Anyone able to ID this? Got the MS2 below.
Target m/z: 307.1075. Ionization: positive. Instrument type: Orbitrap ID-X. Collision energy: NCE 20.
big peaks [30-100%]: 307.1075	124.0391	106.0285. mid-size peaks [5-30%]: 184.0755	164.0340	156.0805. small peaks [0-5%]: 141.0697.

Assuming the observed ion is [M+H]+, M is 307.1075 - 1.0073 = 306.1002 Da.
25 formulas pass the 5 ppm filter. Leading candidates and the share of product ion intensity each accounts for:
C8H12F2N8O3 +0.6 ppm, 100%
C18H14N2O3 -0.7 ppm, 100%
C9H16FN6O3P -1.1 ppm, 100%
C15H15FN2O4 -4.4 ppm, 100%
Tied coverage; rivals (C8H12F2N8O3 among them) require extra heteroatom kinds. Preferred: C18H14N2O3, -0.7 ppm, RDBE 13.
Explained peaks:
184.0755 C12H10NO+, loss of C6H5NO2
164.0340 C8H6NO3+, loss of C10H9N
156.0805 C11H10N+, loss of C7H5NO3
124.0391 C6H6NO2+, loss of C12H9NO
106.0285 C6H4NO+, loss of C12H11NO2
Final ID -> c1c(NC(=O)COC(=O)c2cccnc2)ccc2ccccc12 | C18H14N2O3
